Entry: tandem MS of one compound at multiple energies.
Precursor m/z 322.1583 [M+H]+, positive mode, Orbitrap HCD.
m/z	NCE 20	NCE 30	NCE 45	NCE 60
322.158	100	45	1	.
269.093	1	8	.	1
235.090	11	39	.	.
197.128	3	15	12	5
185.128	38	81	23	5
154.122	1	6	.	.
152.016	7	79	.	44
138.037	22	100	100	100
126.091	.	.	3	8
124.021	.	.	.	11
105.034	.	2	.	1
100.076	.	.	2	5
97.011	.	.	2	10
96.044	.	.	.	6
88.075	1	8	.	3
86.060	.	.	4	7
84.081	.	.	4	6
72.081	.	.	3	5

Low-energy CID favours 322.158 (C16H24N3O2S+), whereas high-energy CID favours 138.037 (C7H8NS+).
formula	C16H23N3O2S
smiles	O=C(C1CN(Cc2nc3c(s2)CCC3)CCO1)N1CCCC1
name	4-({4H,5H,6H-cyclopenta[d][1,3]thiazol-2-yl}methyl)-2-(pyrrolidine-1-carbonyl)morpholine
